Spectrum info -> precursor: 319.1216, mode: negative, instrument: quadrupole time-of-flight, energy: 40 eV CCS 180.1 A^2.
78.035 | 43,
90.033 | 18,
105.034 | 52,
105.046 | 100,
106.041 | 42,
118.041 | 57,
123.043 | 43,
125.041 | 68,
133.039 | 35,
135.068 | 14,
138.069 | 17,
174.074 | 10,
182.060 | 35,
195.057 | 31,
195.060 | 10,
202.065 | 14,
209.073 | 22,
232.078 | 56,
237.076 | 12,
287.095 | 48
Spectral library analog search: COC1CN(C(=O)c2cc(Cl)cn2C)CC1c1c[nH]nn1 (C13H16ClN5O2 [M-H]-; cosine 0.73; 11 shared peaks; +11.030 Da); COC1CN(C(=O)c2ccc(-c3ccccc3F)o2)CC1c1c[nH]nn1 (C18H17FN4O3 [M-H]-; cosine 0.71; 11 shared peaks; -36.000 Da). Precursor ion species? [M-H]-. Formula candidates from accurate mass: C15H17FN4O3 (+1.3 ppm), C10H20F4N4OS (-1.6 ppm), C13H17ClN8 (+7.5 ppm); 50 CHNOPSFCl formulas within 10 ppm. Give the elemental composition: C15H17FN4O3. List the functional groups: amide, alcohol, methoxy, benzene ring, pyrrolidine, aryl fluoride. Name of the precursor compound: {2-fluoro-4-[(3S,4S)-3-methoxy-4-(1H-1,2,3-triazol-4-yl)pyrrolidine-1-carbonyl]phenyl}methanol. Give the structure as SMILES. COC1CN(C(=O)c2ccc(CO)c(F)c2)CC1c1c[nH]nn1.
